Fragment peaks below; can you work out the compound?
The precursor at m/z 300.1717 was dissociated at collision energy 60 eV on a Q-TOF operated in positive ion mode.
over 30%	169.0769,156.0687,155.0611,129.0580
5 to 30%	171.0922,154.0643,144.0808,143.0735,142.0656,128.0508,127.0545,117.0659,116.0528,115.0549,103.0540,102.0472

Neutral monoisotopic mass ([M+H]+): 300.1717 - 1.0073 = 299.1644 Da
22 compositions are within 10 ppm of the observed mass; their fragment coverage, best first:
C17H21N3O2 +3.5 ppm, 95%
C10H18FN9O +8.7 ppm, 79%
C8H23FN7O2P +3.1 ppm, 67%
C12H19F2N7 -8.6 ppm, 61%
C22H21N -9.9 ppm, 55%
The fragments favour C17H21N3O2 (+3.5 ppm; RDBE 9).
Working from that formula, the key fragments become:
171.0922 C11H11N2+, loss of C6H11NO2
169.0769 C11H9N2+, loss of C6H13NO2
156.0687 C10H8N2+, loss of C7H14NO2
155.0611 C10H7N2+, loss of C7H15NO2
154.0643 C11H8N+, loss of C6H14N2O2
142.0656 C10H8N+, loss of C7H14N2O2
129.0580 C9H7N+, loss of C8H15N2O2
128.0508 C9H6N+, loss of C8H16N2O2
Fragment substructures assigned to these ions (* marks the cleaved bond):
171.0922 *c1cc(N(C)C)c2ccccc2n1
169.0769 *c1cc(N(C)C)c2ccccc2n1
129.0580 *c1cc(*)c2ccccc2n1
128.0508 *c1cc(*)c2ccccc2n1
Conclusion: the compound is CN(C)c1cc(C(=O)N2CCCC2CO)nc2ccccc12, formula C17H21N3O2.
